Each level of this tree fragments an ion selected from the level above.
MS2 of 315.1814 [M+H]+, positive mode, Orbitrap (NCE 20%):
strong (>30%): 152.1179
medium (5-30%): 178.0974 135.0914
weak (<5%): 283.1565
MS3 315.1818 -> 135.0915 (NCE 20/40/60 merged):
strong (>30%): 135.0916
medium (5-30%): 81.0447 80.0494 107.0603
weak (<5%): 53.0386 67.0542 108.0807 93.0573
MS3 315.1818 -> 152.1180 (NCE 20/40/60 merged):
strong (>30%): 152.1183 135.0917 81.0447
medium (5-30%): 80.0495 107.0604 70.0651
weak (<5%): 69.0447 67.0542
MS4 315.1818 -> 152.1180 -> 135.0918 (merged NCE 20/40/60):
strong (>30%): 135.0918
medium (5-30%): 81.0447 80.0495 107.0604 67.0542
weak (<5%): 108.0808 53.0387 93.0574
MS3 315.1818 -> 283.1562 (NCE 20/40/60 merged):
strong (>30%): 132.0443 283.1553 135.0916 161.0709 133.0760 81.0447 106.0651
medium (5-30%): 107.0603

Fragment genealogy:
C17H23N4O2+ -(C9H12N2O2)-> C8H11N2+
C17H23N4O2+ -(C9H9NO2)-> C8H14N3+ -(H3N)-> C8H11N2+
C17H23N4O2+ -(CH4O)-> C16H19N4O+
FORMULA	C17H22N4O2
SMILES	c1cc(COC)cc(NC(=O)N2CCCCC2c2ccn[nH]2)c1
